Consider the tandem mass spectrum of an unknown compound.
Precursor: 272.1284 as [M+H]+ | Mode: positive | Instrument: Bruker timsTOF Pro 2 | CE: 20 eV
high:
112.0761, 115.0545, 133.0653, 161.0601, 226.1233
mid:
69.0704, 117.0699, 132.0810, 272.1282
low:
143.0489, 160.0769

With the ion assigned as [M+H]+, the free molecule has mass 272.1284 - 1.0073 = 271.1211.
Filtering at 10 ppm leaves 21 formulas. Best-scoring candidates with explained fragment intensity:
C7H19FN5O3P +0.6 ppm, 99%
C16H17NO3 +1.0 ppm, 98%
C10H18N5O2P +4.8 ppm, 92%
C9H14FN7O2 +6.7 ppm, 92%
C7H22N5O2PS -7.6 ppm, 88%
Coverage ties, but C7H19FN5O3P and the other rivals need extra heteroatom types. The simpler C16H17NO3 is right (+1.0 ppm; RDBE 9).
Interpreting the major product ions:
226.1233 C15H16NO+, loss of formic acid (or H2O + CO) (CH2O2)
161.0601 C10H9O2+, loss of C6H9NO
160.0769 C10H10NO+, loss of C6H8O2
133.0653 C9H9O+, loss of C7H9NO2
132.0810 C9H10N+, loss of C7H8O3
117.0699 C9H9+, loss of C7H9NO3
115.0545 C9H7+, loss of C7H11NO3
112.0761 C6H10NO+, loss of C10H8O2
69.0704 C5H9+, loss of C11H9NO3
The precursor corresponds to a C16H17NO3 species with structure O=C(NC1CC(C(=O)O)c2ccccc21)C1CC=CC1.
